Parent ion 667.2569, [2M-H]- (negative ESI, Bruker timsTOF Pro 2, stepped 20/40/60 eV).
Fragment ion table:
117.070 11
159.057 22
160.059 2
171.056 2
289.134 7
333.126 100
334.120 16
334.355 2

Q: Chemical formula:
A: C20H18N2O3
Q: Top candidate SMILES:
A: N#CCc1cccc(C(=O)N2CC(C(=O)O)C(c3ccccc3)C2)c1
Q: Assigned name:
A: rac-(3R,4S)-1-[3-(cyanomethyl)benzoyl]-4-phenylpyrrolidine-3-carboxylic acid
